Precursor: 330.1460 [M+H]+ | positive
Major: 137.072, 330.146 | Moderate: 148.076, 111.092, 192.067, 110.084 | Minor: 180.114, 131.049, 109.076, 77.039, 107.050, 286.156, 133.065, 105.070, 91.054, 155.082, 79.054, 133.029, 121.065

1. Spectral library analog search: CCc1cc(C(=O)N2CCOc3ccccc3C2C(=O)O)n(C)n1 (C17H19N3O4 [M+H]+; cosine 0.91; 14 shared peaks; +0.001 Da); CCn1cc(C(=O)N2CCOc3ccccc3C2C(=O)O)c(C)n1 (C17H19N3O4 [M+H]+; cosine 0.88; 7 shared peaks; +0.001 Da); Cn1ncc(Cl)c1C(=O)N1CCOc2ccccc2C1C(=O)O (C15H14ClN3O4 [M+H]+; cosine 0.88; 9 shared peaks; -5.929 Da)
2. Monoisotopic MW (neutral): 329.1376
3. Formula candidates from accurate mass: C17H19N3O4 (+3.5 ppm), C12H19F4N3O3 (+7.5 ppm), C22H19NO2 (-8.7 ppm), C8H18F3N9S (+8.9 ppm), C13H21FN5O2P (-9.0 ppm); 46 CHNOPSFCl formulas within 10 ppm
4. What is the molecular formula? C17H19N3O4
5. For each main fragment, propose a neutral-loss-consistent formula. 192.067 C10H10NO3+; 148.076 C9H10NO+; 137.072 C7H9N2O+; 111.092 C6H11N2+; 110.084 C6H10N2+
6. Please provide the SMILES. Cc1nn(C)c(C)c1C(=O)N1CCOc2ccccc2C1C(=O)O
7. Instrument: Bruker timsTOF Pro 2
8. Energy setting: 20/40/60 eV combined
9. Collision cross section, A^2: 177.0
